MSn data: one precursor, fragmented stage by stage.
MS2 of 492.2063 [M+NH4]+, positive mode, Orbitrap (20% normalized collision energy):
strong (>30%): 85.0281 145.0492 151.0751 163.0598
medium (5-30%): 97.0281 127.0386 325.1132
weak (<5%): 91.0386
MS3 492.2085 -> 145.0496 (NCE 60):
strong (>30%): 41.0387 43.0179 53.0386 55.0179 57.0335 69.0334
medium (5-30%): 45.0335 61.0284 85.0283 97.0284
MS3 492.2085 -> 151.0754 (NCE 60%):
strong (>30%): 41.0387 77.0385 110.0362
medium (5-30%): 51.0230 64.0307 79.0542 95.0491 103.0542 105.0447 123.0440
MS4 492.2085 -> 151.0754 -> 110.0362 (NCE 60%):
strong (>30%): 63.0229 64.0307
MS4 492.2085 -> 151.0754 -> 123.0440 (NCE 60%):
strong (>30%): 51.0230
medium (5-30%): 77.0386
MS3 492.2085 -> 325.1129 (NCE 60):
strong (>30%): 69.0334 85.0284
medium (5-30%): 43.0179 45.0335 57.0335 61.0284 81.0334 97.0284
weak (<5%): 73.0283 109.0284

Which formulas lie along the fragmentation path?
C21H34NO12+ -(C15H25NO8)-> C6H9O4+
C21H34NO12+ -(C12H23NO10)-> C9H11O2+ -(C3H5)-> C6H6O2+
C21H34NO12+ -(C12H23NO10)-> C9H11O2+ -(C2H4)-> C7H7O2+
C21H34NO12+ -(C9H13NO2)-> C12H21O10+
Which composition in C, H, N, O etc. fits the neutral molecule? C21H30O12. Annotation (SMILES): O(CC1OC(Oc2ccc(CC=C)cc2O)C(O)C(O)C1O)C1OC(CO)C(O)C(O)C1O.
